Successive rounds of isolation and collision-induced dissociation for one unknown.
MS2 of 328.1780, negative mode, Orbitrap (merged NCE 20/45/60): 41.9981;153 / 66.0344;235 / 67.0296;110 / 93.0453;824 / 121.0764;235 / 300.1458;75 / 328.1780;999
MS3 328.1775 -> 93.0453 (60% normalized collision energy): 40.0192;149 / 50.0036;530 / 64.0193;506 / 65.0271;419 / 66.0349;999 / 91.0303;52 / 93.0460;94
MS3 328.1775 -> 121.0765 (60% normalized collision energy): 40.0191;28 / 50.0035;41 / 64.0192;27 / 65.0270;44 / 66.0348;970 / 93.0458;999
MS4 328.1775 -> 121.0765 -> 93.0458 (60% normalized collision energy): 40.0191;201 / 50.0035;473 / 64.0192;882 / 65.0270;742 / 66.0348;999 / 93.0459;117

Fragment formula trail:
C17H22N5O2- -(C12H17N3O2)-> C5H5N2-
C17H22N5O2- -(C10H13N3O2)-> C7H9N2- -(C2H4)-> C5H5N2-
{"adduct": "[M-H]-", "formula": "C17H23N5O2", "smiles": "O=C(NC1CC(Cn2cccn2)CC1O)c1[nH]ncc1C1CCC1"}
